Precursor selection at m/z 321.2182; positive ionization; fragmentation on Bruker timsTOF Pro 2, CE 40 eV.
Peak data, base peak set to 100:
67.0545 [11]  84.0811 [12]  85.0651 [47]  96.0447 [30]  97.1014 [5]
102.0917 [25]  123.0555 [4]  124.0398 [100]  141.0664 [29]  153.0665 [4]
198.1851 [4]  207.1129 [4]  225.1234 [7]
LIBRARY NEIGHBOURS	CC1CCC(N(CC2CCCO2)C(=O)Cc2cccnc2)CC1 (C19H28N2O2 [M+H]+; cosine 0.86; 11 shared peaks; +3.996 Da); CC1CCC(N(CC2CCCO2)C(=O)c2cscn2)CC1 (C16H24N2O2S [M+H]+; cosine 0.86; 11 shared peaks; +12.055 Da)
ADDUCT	[M+H]+
FORMULA	C18H28N2O3
FRAGMENTS	141.0664 C6H9N2O2+; 124.0398 C6H6NO2+; 102.0917 C5H12NO+; 96.0447 C5H6NO+; 85.0651 C5H9O+
SMILES	Cc1cc(CC(=O)N(CC2CCCO2)C2CCC(C)CC2)no1
